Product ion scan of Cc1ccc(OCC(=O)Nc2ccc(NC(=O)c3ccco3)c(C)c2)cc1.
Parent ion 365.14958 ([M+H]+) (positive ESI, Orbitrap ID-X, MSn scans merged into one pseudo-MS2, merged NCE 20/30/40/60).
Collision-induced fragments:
strong (>30%): 65.03846 [C5H5+] 91.05398 [C7H7+] 95.01256 [C5H3O2+] 106.06487 [C7H8N+] 121.06475 [C8H9O+] 133.07582 [C8H9N2+] 161.07092 [C9H9N2O+] 229.09745 [C13H13N2O2+] 365.14937 [C21H21N2O4+]
medium (5-30%): 93.06963 [C7H9+] 118.06486 [C8H8N+] 136.07561 [C8H10NO+] 146.05976 [C9H8NO+] 147.06779 [C9H9NO+] 163.08617 [C9H11N2O+] 258.10064 [C14H14N2O3+]
